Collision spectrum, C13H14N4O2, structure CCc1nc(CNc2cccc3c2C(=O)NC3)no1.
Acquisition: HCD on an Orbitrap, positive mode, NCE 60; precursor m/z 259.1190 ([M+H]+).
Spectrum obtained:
S (over 30%): 161.0709 [C9H9N2O+]. M (5 to 30%): 159.0552 [C9H7N2O+], 143.0602 [C9H7N2+], 116.0492 [C8H6N+], 132.0443 [C8H6NO+], 133.0521 [C8H7NO+], 133.0758 [C8H9N2+], 134.0598 [C8H8NO+], 131.0602 [C8H7N2+], 106.0649 [C7H8N+], 91.0539 [C7H7+]. W (up to 5%): 104.0492 [C7H6N+], 89.0383 [C7H5+], 132.0680 [C8H8N2+], 118.0649 [C8H8N+], 79.0539.
